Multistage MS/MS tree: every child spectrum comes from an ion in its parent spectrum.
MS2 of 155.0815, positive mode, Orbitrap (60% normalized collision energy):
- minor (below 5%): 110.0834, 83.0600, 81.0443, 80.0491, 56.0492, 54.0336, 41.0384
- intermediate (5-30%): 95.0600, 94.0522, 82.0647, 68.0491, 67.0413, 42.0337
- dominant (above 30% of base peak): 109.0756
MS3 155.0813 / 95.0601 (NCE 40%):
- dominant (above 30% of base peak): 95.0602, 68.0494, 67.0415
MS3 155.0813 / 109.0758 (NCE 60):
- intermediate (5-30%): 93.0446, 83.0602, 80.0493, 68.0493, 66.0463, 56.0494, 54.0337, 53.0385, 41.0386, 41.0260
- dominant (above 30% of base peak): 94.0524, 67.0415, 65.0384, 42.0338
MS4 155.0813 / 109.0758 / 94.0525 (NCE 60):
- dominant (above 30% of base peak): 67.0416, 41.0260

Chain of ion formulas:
C7H11N2O2+, minus C2H4O2 gives C5H7N2+
C7H11N2O2+, minus CH2O2 gives C6H9N2+, minus CH3 gives C5H6N2+
How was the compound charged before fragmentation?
[M+H]+
What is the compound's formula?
C7H10N2O2
Suggested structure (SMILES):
CC(C(=O)O)c1ccnn1C
